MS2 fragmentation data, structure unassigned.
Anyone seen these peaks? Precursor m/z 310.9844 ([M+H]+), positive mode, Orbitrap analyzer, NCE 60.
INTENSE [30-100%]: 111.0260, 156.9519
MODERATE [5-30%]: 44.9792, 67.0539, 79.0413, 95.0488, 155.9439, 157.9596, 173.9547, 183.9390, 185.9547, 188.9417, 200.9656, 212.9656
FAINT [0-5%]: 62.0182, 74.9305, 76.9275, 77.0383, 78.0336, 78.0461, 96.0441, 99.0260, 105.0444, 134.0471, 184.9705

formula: C12H11BrN2OS
groups: amide, pyridine, thiophene, aryl bromide
smiles: O=C(NCCc1cccs1)c1cncc(Br)c1
name: 5-bromo-N-[2-(2-thienyl)ethyl]nicotinamide
